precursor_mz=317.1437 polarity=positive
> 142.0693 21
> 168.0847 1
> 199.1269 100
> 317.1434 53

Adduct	[M+H]+
Neutral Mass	316.1358
Formula	C16H20N4OS
Smiles	Cc1nc(C(C)C)sc1C(C)N(C)C(=O)c1cc(C#N)c[nH]1
Instrument	Bruker timsTOF Pro 2
Collision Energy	20 eV
Ccs	184.5
